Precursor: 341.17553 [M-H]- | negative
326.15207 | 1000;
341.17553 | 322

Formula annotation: C21H26O4
Fragmentation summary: 326.15207 C20H22O4-
Parent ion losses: CH3 (a methyl radical) to 326.15207
Class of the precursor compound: Lipids and lipid-like molecules > Steroids and steroid derivatives
Any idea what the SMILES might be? COc1c(C(C)C)cc(O)c2c1CCC1C3=C(CCC21C)C(=O)OC3
Identified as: Neotriptophenolide
Which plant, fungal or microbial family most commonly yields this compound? Celastraceae
Instrument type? Orbitrap ID-X
Energy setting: NCE 20
